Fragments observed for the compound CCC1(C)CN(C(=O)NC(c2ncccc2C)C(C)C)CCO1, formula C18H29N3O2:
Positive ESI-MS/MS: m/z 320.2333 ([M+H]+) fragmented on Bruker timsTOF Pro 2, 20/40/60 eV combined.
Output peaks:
191.1182 / 100 C11H15N2O+
148.1125 / 88 C10H14N+
107.0730 / 15 C7H9N+
106.0653 / 13 C7H8N+
118.0654 / 11 C8H8N+
132.0812 / 6 C9H10N+
133.0889 / 6 C9H11N+
320.2340 / 5 C18H30N3O2+
120.0795 / 3 C8H10N+
92.0496 / 2 C6H6N+
130.1228 / 2 C7H16NO+
148.0635 / 2 C8H8N2O+
